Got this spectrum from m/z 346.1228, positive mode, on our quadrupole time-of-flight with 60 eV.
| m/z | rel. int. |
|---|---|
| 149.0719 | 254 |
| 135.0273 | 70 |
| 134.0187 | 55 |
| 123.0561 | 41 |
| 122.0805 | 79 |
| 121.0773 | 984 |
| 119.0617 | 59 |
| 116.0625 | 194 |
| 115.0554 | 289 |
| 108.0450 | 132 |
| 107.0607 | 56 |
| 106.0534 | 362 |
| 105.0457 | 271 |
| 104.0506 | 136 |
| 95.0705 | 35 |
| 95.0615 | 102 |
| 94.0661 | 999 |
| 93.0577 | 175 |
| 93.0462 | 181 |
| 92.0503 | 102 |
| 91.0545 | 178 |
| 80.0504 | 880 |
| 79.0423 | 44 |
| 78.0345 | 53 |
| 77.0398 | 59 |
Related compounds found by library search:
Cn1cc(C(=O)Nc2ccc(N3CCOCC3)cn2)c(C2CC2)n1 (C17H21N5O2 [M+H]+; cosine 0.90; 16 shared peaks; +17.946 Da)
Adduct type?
[M+H]+
Write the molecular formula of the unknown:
C17H19N3O3S
What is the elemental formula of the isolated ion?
C17H20N3O3S+
What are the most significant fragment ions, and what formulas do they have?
121.0773 C7H9N2+, 115.0554 C9H7+, 106.0534 C6H6N2+
What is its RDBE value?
10
Compound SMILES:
Cn1cc(C(=O)NCC2CS(=O)(=O)c3ccccc32)c(C2CC2)n1
